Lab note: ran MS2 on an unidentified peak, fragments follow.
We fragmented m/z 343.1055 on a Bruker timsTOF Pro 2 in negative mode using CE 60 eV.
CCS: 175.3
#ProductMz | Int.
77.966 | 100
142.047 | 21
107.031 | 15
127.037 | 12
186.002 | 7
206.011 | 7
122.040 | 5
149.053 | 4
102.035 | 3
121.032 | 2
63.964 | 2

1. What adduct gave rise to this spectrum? [M-H]-
2. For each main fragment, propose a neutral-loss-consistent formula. 206.011 C7H6F2NO2S-; 127.037 C7H5F2-; 107.031 C7H4F-; 77.966 NO2S-
3. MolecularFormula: C14H18F2N4O2S
4. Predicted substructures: sulfonamide, benzene ring, aryl fluoride
5. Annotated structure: Cc1nnc(C(NS(=O)(=O)c2cc(F)c(C)cc2F)C(C)C)[nH]1
